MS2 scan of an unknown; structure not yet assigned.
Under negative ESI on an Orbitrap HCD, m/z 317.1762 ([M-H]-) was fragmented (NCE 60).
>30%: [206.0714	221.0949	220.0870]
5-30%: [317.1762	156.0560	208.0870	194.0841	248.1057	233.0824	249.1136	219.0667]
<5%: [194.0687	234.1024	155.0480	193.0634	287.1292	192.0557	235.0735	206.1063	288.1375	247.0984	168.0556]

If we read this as [M-H]-, the neutral should be 317.1762 + 1.0073 = 318.1835 Da.
Candidate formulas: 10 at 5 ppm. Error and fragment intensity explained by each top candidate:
C10H20F2N10 -1.8 ppm, 72%
C12H23F5N4 -2.6 ppm, 67%
C20H22N4 -3.0 ppm, 97%
Looks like C20H22N4 is the answer: fragments fit, -3.0 ppm, RDBE 12.
Major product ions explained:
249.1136 C15H13N4-, loss of C5H8
248.1057 C15H12N4-, loss of C5H9
234.1024 C15H12N3-, loss of C5H9N
233.0824 C14H9N4-, loss of C6H12
221.0949 C14H11N3-, loss of C6H10N
220.0870 C14H10N3-, loss of C6H11N
219.0667 C13H7N4-, loss of C7H14
208.0870 C13H10N3-, loss of C7H11N
206.0714 C13H8N3-, loss of C7H13N
Best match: C(C)Cc1cc(NC2CCCC2)n2c(nc3ccccc32)c1C#N [C20H22N4]
